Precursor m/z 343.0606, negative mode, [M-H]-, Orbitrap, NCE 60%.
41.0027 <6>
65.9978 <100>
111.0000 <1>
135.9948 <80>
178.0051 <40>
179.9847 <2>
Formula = C16H13ClN4O3
Smiles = n1(C)nc(C(=O)NCc2cc(-c3ccc(Cl)cc3)on2)ccc1=O
